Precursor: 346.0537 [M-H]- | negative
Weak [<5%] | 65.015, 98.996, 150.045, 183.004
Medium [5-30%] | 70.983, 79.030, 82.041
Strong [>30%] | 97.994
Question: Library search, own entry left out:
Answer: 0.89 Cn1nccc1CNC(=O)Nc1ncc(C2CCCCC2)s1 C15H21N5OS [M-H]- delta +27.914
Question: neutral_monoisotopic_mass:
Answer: 347.0608
Question: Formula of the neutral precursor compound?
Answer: C15H14ClN5OS
Question: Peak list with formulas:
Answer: 97.994 C3H2N2S-; 82.041 C3H4N3-; 65.015 C3HN2-
Question: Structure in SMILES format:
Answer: Cc1cccc(Cc2cnc(NC(=O)c3n[nH]nc3C)s2)c1Cl
Question: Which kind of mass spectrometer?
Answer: Bruker timsTOF Pro 2
Question: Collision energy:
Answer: 60 eV
Question: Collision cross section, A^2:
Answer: 189.9
